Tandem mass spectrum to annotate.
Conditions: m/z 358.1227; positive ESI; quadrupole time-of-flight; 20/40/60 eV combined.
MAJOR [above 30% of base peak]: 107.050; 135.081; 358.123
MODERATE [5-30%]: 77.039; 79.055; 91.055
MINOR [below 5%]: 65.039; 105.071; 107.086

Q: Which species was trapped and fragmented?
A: [M+H]+
Q: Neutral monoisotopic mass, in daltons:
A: 357.1147
Q: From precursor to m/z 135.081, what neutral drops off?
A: C9H9N3O2S
Q: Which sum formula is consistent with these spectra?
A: C18H19N3O3S
Q: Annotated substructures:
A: sulfone, benzene ring, pyrimidine
Q: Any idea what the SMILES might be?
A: CS(=O)(=O)c1ccc2ncnc(NCc3cccc(OCC)c3)c2c1
